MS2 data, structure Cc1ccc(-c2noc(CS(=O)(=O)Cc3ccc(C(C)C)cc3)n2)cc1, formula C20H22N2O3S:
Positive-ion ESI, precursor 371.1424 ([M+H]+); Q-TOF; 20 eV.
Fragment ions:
307.1808 25
147.1171 25
134.0732 33
133.1016 999 C10H13+
133.0765 148 C8H9N2+
133.0652 189
105.0701 53 C8H9+
Collision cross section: 179.5
